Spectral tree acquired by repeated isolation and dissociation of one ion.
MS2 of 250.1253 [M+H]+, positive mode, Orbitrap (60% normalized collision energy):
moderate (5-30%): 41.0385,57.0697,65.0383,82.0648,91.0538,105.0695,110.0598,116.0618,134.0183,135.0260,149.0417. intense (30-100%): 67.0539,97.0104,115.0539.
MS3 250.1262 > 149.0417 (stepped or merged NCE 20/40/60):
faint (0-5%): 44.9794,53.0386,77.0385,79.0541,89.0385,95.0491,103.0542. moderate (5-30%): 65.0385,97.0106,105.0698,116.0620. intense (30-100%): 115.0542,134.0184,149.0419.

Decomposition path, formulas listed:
C14H20NOS+ -(C5H11NO)-> C9H9S+
1. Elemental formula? C14H19NOS
2. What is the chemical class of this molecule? Fatty amides
3. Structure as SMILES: CC(C)CNC(=O)C=CC=CCc1cccs1
